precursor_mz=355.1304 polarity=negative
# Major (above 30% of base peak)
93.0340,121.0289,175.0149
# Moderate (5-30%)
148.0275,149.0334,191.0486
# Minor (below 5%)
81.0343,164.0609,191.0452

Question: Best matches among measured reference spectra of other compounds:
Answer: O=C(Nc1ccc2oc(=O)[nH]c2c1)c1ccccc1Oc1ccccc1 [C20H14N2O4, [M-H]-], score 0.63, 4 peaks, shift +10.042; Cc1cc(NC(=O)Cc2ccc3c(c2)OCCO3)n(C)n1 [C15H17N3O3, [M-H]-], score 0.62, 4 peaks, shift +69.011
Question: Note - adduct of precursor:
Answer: [M-H]-
Question: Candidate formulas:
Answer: C19H20N2O5 (+1.3 ppm), C17H22F2N2O2S (+1.9 ppm), C12H17FN8O4 (+5.6 ppm); 83 CHNOPSFCl formulas within 10 ppm
Question: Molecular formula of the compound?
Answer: C19H20N2O5
Question: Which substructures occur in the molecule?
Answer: amide, methoxy, benzene ring
Question: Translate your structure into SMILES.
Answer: COc1ccc(NC(C)=O)cc1NC(=O)Cc1ccc2c(c1)OCCO2
Question: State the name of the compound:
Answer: 2-(2,3-dihydro-1,4-benzodioxin-6-yl)-N-(5-acetamido-2-methoxyphenyl)acetamide
Question: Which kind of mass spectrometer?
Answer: Bruker timsTOF Pro 2
Question: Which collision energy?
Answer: 60 eV
Question: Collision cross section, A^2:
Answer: 192.1
